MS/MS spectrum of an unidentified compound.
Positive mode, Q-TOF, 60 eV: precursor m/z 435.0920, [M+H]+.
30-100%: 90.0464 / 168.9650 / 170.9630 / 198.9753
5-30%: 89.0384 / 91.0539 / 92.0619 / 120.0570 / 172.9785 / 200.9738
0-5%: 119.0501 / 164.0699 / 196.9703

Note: [M+H]+ assumed; M = 435.0920 - 1.0073 = 434.0847 Da.
Allowing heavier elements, C20H23BrN2O4 fits at +1.4 ppm (RDBE 10).
With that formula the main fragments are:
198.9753 C8H8BrO+, loss of C12H16N2O3
168.9650 C7H6Br+, loss of C13H18N2O4
92.0619 C7H8+, loss of C13H16BrN2O4
90.0464 C7H6+, loss of C13H18BrN2O4
89.0384 C7H5+, loss of C13H19BrN2O4
Product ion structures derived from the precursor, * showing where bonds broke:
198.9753 *Cc1cc(Br)ccc1OC
168.9650 *Cc1cc(Br)ccc1*
These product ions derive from COc1ccc(Br)cc1CN(C)C(C)C(=O)Nc1ccc2c(c1)OCCO2, molecular formula C20H23BrN2O4.
